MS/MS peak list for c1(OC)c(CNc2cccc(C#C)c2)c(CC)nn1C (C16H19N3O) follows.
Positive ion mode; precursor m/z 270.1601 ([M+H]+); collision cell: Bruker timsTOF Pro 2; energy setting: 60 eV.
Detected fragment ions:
S (over 30%): m/z 75.023 [C6H3+] 77.039 [C6H5+] 80.050 84.045 98.061 101.039 [C8H5+] 102.046 [C8H6+] 109.077 [C6H9N2+] 111.056 [C5H7N2O+] 123.056 [C6H7N2O+] 125.072 [C6H9N2O+] 137.072 [C7H9N2O+]
CCS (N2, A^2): 165.2
